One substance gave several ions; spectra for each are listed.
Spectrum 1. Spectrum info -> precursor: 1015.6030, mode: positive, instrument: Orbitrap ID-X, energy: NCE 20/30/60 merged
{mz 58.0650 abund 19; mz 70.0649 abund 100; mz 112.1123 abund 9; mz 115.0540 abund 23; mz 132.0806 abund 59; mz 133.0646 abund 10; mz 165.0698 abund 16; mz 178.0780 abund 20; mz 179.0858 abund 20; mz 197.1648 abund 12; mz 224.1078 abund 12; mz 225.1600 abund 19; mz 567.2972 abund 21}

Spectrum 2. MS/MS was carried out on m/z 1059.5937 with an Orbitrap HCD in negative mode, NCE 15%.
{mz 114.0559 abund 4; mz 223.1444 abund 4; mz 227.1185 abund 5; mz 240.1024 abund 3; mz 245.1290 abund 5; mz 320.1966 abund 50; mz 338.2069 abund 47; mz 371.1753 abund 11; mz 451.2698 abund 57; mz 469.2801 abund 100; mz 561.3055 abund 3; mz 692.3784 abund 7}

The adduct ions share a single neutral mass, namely 1014.5957 from 1015.6030 as [M+H]+; 1014.5955 from 1059.5937 as [M+HCOO]-.
Question: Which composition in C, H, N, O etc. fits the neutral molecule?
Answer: C58H78N8O8
Question: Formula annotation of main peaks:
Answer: from the [M+H]+ precursor, 567.2972 C34H39N4O4+; 225.1600 C12H21N2O2+; 197.1648 C11H21N2O+; 70.0649 C4H8N+; 58.0650 C3H8N+
Question: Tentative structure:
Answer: CNC(C)C(=O)NC(C(=O)N1CCCC1C(=O)NC1c2ccccc2CC1OCC#CC#CCOC1Cc2ccccc2C1NC(=O)C1CCCN1C(=O)C(NC(=O)C(C)NC)C1CCCCC1)C1CCCCC1
